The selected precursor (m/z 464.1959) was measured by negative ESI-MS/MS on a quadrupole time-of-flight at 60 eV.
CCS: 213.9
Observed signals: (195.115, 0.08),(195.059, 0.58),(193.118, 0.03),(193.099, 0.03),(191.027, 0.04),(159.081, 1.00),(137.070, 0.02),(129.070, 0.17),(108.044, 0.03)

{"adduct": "[M+HCOO]-", "candidate_formulas": "C22H30ClN3O3 (+0.3 ppm), C15H26F5N5O3 (+5.0 ppm), C16H32ClF2N3O5 (-5.1 ppm); 113 CHNOPSFCl formulas within 10 ppm", "formula": "C22H30ClN3O3", "groups": "amide, urea, benzene ring, piperidine, aryl chloride", "smiles": "O=C(NCC1(c2ccc(Cl)cc2)CCOCC1)NC1CCN(C(=O)C2CC2)CC1"}
